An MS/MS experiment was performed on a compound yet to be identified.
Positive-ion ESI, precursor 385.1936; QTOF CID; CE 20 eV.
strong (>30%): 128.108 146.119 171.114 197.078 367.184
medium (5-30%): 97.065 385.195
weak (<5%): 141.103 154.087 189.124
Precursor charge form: [M+H]+
Neutral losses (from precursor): H2O (water) to 367.184
Which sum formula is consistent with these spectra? C19H26F2N2O4
What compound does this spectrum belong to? 1-[6-(difluoromethoxy)-1,2,3,4-tetrahydronaphthalen-1-yl]-3-[(4-hydroxyoxan-4-yl)methyl]-3-methylurea
Predicted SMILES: CN(CC1(O)CCOCC1)C(=O)NC1CCCc2cc(OC(F)F)ccc21
